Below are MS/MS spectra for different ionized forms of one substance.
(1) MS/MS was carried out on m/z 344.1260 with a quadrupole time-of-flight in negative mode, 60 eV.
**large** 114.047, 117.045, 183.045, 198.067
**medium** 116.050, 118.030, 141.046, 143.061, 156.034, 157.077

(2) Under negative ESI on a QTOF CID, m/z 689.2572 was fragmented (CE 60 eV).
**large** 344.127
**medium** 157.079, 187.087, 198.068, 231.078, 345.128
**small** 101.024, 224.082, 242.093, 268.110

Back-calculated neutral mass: 345.1333 from 344.1260 as [M-H]-, 345.1322 from 689.2572 as [2M-H]-.
Formula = C17H19N3O5
Fragments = from the [M-H]- precursor, 157.077 C10H9N2-, 143.061 C9H7N2-, 141.046 C9H5N2-
Smiles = COc1ccccc1-c1nn(C)cc1C(=O)N1CCOC(C(=O)O)C1
